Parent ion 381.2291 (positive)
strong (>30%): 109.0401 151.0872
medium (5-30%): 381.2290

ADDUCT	[M+H]+
NEUTRAL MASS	380.2212
FORMULA	C22H28N4O2
SMILES	COc1ccc2[nH]cc(C3CCN(C(=O)c4cnn(C(C)C)c4C)CC3)c2c1
NAME	5-methoxy-3-{1-[5-methyl-1-(propan-2-yl)-1H-pyrazole-4-carbonyl]piperidin-4-yl}-1H-indole
INSTRUMENT	Bruker timsTOF Pro 2
COLLISION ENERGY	20/40/60 eV combined
CCS	202.8
